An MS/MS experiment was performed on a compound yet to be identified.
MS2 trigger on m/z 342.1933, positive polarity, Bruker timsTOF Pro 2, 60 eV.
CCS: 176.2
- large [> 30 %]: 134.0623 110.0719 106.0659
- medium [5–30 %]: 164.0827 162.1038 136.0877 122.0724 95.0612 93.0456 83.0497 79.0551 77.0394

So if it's [M+H]+, the molecule itself is 342.1933 - 1.0073 = 341.1860 Da.
32 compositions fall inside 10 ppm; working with C18H23N5O2 (+2.5 ppm; RDBE 10).
Key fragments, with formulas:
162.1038 C9H12N3+, loss of C9H12N2O2
136.0877 C7H10N3+, loss of C11H14N2O2
134.0623 C8H8NO+, loss of C10H16N4O
122.0724 C6H8N3+, loss of C12H16N2O2
110.0719 C5H8N3+, loss of C13H16N2O2
106.0659 C7H8N+, loss of C11H16N4O2
93.0456 C5H5N2+, loss of C13H19N3O2
Q: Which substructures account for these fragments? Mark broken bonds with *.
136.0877 *CC(*)Nc1ccnc(C)n1
134.0623 *C(=O)Cc1cnccc1C
122.0724 *C(*)Nc1ccnc(C)n1
110.0719 *Nc1ccnc(C)n1
Answer: C18H23N5O2, Cc1nccc(NC2COCCC2NC(=O)Cc2cnccc2C)n1
